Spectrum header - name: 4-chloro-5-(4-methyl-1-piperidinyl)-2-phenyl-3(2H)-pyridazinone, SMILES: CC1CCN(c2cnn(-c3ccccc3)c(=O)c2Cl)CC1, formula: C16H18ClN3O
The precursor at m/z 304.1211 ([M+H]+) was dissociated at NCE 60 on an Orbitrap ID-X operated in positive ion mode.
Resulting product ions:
strong (>30%): 55.0539 [C4H7+] 92.0490 95.0487 105.0443 207.0321 [C10H8ClN2O+] 226.0976 [C13H12N3O+] 304.1219 [C16H19ClN3O+]
medium (5-30%): 77.0381 [C6H5+] 98.0960 [C6H12N+] 170.0723 200.0817 [C11H10N3O+] 268.1451 [C16H18N3O+]
